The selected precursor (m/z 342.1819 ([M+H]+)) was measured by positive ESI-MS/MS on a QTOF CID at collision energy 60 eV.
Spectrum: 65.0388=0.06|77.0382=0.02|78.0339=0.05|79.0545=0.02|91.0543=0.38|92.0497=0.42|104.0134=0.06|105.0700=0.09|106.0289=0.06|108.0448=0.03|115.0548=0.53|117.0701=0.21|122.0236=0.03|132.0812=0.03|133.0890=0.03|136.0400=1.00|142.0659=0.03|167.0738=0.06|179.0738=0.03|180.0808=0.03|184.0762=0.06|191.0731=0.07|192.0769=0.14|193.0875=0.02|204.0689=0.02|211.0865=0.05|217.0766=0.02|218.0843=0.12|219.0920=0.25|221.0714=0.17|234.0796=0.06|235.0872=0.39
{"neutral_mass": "341.1739", "formula": "C19H23N3O3", "diagnostic_ions": "91.0543 = benzyl/tropylium", "smiles": "COC(=O)c1cccc(C(=O)NCC(c2ccc(C)cc2)N(C)C)n1"}
